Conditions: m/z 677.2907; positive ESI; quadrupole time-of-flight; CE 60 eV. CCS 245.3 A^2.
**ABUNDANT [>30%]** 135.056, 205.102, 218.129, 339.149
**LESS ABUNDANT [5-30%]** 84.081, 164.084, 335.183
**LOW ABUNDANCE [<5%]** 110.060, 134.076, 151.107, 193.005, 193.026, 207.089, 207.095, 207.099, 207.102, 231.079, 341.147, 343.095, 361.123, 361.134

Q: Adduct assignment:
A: [2M+H]+
Q: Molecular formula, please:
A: C15H22N4O3S
Q: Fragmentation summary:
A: 218.129 C12H16N3O+, 135.056 C7H7N2O+, 84.081 C5H10N+
Q: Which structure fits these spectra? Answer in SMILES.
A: O=C(c1n[nH]c2c1CCC2)N1CCCC(N2CCCS2(=O)=O)C1
